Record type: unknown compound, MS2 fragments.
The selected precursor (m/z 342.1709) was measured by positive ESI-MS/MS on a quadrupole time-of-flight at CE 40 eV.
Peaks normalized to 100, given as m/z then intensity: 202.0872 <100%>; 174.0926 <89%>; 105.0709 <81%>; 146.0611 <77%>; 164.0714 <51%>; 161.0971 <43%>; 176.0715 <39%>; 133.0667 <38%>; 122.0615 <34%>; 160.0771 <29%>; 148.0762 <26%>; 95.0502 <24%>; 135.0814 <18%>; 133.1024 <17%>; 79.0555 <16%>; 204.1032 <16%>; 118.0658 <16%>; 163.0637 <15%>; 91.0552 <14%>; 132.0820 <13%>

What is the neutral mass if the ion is [M+H]+? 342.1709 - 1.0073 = 341.1636 Da.
41 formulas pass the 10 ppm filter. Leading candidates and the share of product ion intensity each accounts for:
C13H23N7O2S +0.7 ppm, 100%
C20H23NO4 +2.7 ppm, 100%
C18H20FN5O -4.6 ppm, 100%
C15H24ClN5O2 +5.2 ppm, 100%
Candidate C20H23NO4 preferred (+2.7 ppm, RDBE 10); candidates such as C13H23N7O2S achieve the same coverage only with more heteroatom kinds.
Fragment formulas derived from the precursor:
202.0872 C12H12NO2+, loss of C8H12O2
176.0715 C10H10NO2+, loss of C10H14O2
174.0926 C11H12NO+, loss of C9H12O3
164.0714 C9H10NO2+, loss of C11H14O2
161.0971 C11H13O+, loss of C9H11NO3
146.0611 C9H8NO+, loss of C11H16O3
133.0667 C9H9O+, loss of C11H15NO3
122.0615 C7H8NO+, loss of C13H16O3
105.0709 C8H9+, loss of C12H15NO4
Fragment-to-structure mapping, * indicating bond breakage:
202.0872 *CC(*)COc1ccc2c(c1)NC(=O)CC2
176.0715 *COc1ccc2c(c1)NC(=O)CC2
164.0714 *Oc1ccc2c(c1)NC(=O)CC2
161.0971 *CC(*)COc1cccc(CC)c1
Our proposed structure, CCc1cccc(OCC(O)COc2ccc3c(c2)NC(=O)CC3)c1, matches the formula C20H23NO4.
